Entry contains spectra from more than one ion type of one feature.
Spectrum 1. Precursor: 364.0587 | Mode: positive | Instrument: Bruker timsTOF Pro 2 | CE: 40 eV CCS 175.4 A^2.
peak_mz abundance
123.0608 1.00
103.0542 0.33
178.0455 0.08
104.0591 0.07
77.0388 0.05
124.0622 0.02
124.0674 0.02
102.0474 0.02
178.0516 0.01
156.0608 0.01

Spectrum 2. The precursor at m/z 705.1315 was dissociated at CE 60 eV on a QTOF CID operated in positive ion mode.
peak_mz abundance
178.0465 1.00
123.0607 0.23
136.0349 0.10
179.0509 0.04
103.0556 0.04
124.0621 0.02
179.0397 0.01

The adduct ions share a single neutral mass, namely 341.0695 from 364.0587 as [M+Na]+; 341.0711 from 705.1315 as [2M+Na]+.
1. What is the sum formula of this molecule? C13H15F4NO3S
2. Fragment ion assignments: from the [M+Na]+ precursor, 178.0455 C5H8F3NNaO+, 123.0608 C8H8F+, 103.0542 C8H7+, 77.0388 C6H5+
3. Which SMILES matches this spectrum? CC(c1ccc(F)cc1)S(=O)(=O)CC(=O)N(C)CC(F)(F)F
